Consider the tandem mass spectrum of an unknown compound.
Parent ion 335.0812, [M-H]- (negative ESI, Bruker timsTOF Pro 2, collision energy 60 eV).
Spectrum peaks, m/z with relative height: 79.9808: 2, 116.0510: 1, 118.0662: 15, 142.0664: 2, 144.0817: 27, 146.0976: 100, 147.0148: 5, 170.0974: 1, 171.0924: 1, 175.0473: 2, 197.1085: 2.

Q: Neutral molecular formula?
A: C14H16N4O4S
Q: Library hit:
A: 3-(1-methyl-1H-1,2,3-triazole-5-sulfonamido)-5,6,7,8-tetrahydronaphthalene-2-carboxylic acid
Q: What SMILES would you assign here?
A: n1ncc(S(=O)(=O)Nc2cc3c(cc2C(=O)O)CCCC3)n1C
